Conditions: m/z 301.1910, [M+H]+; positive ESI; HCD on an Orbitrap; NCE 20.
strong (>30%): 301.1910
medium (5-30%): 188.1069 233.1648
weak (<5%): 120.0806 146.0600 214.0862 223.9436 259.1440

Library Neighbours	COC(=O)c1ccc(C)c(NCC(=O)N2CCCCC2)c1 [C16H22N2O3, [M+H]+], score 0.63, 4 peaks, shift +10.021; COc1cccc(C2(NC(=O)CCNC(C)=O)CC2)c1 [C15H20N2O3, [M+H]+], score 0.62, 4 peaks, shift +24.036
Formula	C18H24N2O2
Precursor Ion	C18H25N2O2+
Fragments	259.1440 C15H19N2O2+, 233.1648 C14H21N2O+, 188.1069 C12H14NO+
Smiles	CC(C)CCNC(=O)c1cccc2c1CCN2C(=O)C1CC1
Name	1-CYCLOPROPANECARBONYL-N-(3-METHYLBUTYL)-2,3-DIHYDRO-1H-INDOLE-4-CARBOXAMIDE
